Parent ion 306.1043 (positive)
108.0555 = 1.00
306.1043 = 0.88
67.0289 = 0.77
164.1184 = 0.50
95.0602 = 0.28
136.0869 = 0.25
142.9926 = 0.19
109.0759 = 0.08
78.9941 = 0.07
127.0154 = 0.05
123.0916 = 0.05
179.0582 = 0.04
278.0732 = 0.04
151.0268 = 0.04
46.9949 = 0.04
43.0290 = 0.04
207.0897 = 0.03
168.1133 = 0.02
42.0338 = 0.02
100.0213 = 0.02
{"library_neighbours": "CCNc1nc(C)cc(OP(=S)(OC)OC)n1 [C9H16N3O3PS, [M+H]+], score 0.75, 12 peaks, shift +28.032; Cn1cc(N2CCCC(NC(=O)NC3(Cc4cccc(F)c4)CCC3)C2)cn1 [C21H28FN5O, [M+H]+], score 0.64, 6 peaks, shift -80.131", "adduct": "[M+H]+", "neutral_mass": "305.0963", "formula": "C11H20N3O3PS", "class": "Thiophosphoric acid esters", "smiles": "CCN(CC)c1nc(C)cc(OP(=S)(OC)OC)n1", "name": "Pirimiphos-methyl", "instrument": "Orbitrap ID-X", "collision_energy": "stepped or merged NCE 20/45/60"}
